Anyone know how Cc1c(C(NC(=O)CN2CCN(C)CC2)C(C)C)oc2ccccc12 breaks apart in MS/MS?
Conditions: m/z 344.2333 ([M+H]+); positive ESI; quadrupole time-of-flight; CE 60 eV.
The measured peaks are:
Masse 91.0550 Int. 18 = C7H7+ / Masse 115.0547 Int. 22 = C9H7+ / Masse 117.0704 Int. 34 = C9H9+ / Masse 131.0495 Int. 26 = C9H7O+ / Masse 145.0652 Int. 100 = C10H9O+ / Masse 157.0653 Int. 29 / Masse 171.0813 Int. 19 = C12H11O+ / Masse 172.0884 Int. 36
CCS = 186.5
